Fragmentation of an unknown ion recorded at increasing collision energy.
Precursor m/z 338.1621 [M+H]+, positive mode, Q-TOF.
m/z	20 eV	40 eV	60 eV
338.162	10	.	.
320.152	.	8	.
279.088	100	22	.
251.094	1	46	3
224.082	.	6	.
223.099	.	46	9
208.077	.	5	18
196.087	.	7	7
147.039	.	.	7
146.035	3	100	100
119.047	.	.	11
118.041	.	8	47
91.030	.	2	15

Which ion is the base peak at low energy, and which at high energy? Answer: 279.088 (C15H11N4O2+) and 146.035 (C7H4N3O+), respectively.
Elemental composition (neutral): C18H19N5O2
Proposed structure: Cc1ccc(NC(=O)c2cn3cccnc3n2)cc1C(=O)NC(C)C
